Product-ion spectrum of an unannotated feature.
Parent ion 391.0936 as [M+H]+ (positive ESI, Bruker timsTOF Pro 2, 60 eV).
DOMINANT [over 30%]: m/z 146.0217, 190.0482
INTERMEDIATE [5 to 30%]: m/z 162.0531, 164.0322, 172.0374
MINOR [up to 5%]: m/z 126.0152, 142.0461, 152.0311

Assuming [M+H]+, what neutral mass results? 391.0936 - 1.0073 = 390.0863 Da.
Formula: C16H17F3N2O4S, +0.5 ppm, RDBE 8 (one of 196 candidates at 10 ppm).
Breaking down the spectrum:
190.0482 C8H7F3NO+, loss of C8H11NO3S
172.0374 C8H5F3N+, loss of C8H13NO4S
164.0322 C6H5F3NO+, loss of C10H13NO3S
162.0531 C7H7F3N+, loss of C9H11NO4S
146.0217 C6H3F3N+, loss of C10H15NO4S
Bond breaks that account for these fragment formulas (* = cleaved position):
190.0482 *CCn1cc(C(F)(F)F)ccc1=O
164.0322 *n1cc(C(F)(F)F)ccc1=O
The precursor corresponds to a C16H17F3N2O4S species with structure c1(=O)ccc(C(F)(F)F)cn1CCOc1ccc(S(=O)(=O)N(C)C)cc1.
Positional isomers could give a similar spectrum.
